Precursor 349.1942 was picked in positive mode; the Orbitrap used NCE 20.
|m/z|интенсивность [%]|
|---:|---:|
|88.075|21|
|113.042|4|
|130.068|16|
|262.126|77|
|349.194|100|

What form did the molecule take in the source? [M+H]+
exact_mass_neutral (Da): 348.1871
Molecular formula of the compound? C19H28N2O2S
Fragment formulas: 262.126 C15H20NOS+, 130.068 C6H12NS+, 113.042 C6H9S+, 88.075 C4H10NO+
2D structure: Cc1cccc(CC(=O)NCC2(N3CCOCC3)CCSCC2)c1
